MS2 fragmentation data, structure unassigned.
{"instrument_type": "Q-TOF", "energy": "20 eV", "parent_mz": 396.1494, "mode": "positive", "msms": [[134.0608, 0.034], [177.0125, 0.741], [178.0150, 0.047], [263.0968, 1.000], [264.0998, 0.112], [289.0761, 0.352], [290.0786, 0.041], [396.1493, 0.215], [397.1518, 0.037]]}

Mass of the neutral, [M+H]+ basis: 396.1494 - 1.0073 = 395.1421 Da
Formula: C20H21N5O2S, +1.3 ppm, RDBE 13 (one of 128 candidates at 10 ppm).
Fragment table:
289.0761 C13H13N4O2S+, loss of C7H9N
263.0968 C12H15N4OS+, loss of C8H7NO
177.0125 C8H5N2OS+, loss of C12H17N3O
134.0608 C8H8NO+, loss of C12H14N4OS
Each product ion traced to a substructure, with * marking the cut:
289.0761 *C(=O)N1CCN(C(=O)c2cnc3snc(C)c3c2)CC1
263.0968 *N1CCN(C(=O)c2cnc3snc(C)c3c2)CC1
177.0125 *C(=O)c1cnc2snc(C)c2c1
134.0608 *C(=O)Nc1cccc(C)c1
Pretty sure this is Cc1cccc(NC(=O)N2CCN(C(=O)c3cnc4snc(C)c4c3)CC2)c1 - formula checks out as C20H21N5O2S.
